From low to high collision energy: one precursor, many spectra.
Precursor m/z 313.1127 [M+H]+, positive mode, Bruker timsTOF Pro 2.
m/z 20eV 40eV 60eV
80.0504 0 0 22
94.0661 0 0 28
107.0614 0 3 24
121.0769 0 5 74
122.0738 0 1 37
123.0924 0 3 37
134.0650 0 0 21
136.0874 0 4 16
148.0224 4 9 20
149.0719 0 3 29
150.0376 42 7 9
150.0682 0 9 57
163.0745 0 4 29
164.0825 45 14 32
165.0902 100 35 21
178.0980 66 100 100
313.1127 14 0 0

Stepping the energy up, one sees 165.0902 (C8H11N3O+) lose its lead to 178.0980 (C9H12N3O+).
1. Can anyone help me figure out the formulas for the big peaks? 178.0980 C9H12N3O+; 165.0902 C8H11N3O+; 164.0825 C8H10N3O+; 163.0745 C8H9N3O+; 150.0376 C8H8NS+; 149.0719 C8H9N2O+; 148.0224 C8H6NS+; 136.0874 C7H10N3+
2. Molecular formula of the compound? C16H16N4OS
3. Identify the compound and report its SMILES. Cn1nc2c(cc1=O)CN(Cc1nc3ccccc3s1)CC2
